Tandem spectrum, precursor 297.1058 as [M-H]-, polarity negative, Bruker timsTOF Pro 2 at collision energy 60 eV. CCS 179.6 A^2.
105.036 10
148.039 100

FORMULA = C14H16F2N2O3
SMILES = Cc1ccc(NC(=O)C2CCC(=O)N2)cc1OCC(F)F
